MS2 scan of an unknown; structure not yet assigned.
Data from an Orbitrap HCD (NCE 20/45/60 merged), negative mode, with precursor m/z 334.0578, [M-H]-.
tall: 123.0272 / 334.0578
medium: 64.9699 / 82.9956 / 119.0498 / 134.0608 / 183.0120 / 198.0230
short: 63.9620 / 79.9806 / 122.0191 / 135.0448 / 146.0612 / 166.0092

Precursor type [M-H]-; M(neutral) = 334.0578 + 1.0073 = 335.0651 Da.
The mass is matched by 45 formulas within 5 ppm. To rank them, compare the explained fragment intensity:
C16H17NO3S2 +0.3 ppm, 100%
C13H18FNO4S2 -3.1 ppm, 100%
C13H15F2NO5S +3.5 ppm, 100%
C11H12F3N5O2S -3.9 ppm, 100%
Result: C16H17NO3S2 (+0.3 ppm, RDBE 9). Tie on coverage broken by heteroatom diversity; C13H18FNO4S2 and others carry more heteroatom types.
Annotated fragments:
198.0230 C8H8NO3S-, loss of C8H8S
183.0120 C8H7O3S-, loss of C8H9NS
123.0272 C7H7S-, loss of C9H9NO3S
119.0498 C8H7O-, loss of C8H9NO2S2
82.9956 C4H3S-, loss of C12H13NO3S
64.9699 HO2S-, loss of C16H15NOS
Fragment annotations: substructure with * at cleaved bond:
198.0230 *NS(=O)(=O)c1cccc(C(C)=O)c1
183.0120 *S(=O)(=O)c1cccc(C(C)=O)c1
123.0272 *C1(c2cccs2)CC1
119.0498 *c1cccc(C(C)=O)c1
So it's CC(=O)c1cccc(S(=O)(=O)NCC2(c3cccs3)CC2)c1, which fits C16H17NO3S2.
